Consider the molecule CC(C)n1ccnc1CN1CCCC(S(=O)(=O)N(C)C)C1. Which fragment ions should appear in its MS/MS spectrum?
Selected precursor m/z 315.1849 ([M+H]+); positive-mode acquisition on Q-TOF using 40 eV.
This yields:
#1 [81.045, 100]
#2 [123.092, 78]
#3 [96.081, 27]
#4 [205.101, 27]
#5 [98.097, 18]
#6 [162.059, 4]
#7 [84.081, 2]
#8 [164.119, 2]
CCS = 171.6
